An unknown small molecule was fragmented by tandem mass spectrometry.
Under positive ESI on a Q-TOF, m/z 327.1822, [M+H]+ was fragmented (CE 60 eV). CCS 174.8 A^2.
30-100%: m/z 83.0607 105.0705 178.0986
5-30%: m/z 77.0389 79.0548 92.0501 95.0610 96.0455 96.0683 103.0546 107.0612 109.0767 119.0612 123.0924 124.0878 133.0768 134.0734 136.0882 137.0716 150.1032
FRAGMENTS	178.0986 C9H12N3O+, 136.0882 C7H10N3+, 109.0767 C6H9N2+, 105.0705 C8H9+, 83.0607 C4H7N2+
DIAGNOSTIC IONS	77.0389 = phenyl
FORMULA	C18H22N4O2
GROUPS	amide, lactam, benzene ring, imidazole
NAME	N-[(2R,3R)-2-(1-methyl-1H-imidazol-5-yl)-6-oxopiperidin-3-yl]-2-(3-methylphenyl)acetamide
SMILES	c1ncn(C)c1C1NC(=O)CCC1NC(=O)Cc1cccc(C)c1
